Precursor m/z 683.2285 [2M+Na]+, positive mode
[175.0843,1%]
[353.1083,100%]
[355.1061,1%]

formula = C15H17F3N2O3
smiles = O=C(NCCC(=O)N1CCCC1)c1ccc(F)cc1OC(F)F
instrument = Bruker timsTOF Pro 2
collision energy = 40 eV
ccs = 247.6
